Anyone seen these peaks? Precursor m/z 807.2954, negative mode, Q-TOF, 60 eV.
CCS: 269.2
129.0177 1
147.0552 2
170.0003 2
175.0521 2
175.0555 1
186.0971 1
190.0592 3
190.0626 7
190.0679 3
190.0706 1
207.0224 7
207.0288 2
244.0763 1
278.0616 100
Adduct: [2M-H]-
Formula: C19H24N4O4S
Smiles: COc1ccc(-c2nnc(SC(C)C(=O)NC(=O)NC3CCCCC3)o2)cc1
